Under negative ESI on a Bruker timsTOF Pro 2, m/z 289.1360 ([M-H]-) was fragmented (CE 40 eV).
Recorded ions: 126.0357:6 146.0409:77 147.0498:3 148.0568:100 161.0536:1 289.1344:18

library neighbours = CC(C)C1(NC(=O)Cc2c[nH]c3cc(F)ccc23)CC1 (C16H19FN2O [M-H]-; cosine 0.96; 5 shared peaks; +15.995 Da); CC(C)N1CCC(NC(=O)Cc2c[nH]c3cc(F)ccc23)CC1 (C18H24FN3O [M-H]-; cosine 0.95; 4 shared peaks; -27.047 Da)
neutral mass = 290.1431
formula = C16H19FN2O2
fragments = 148.0568 C9H7FN-, 147.0498 C9H6FN-, 146.0409 C9H5FN-
smiles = O=C(Cc1c[nH]c2cc(F)ccc12)NCC1CCCCO1
